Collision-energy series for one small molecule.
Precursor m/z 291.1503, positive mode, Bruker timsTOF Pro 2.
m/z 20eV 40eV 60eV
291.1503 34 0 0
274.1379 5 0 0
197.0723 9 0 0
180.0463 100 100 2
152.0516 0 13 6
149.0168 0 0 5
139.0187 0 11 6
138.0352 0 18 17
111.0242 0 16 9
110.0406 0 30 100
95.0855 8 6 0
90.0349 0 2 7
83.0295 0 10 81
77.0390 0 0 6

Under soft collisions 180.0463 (C9H7FNO2+) leads; under hard collisions 110.0406 (C6H5FN+) leads.
ADDUCT: [M+H-CH3OH]+
FORMULA: C17H23FN2O3
SMILES: COC1(C)CC(NC(=O)c2cc(NC(C)=O)ccc2F)C1(C)C
NAME: 5-acetamido-2-fluoro-N-(3-methoxy-2,2,3-trimethylcyclobutyl)benzamide
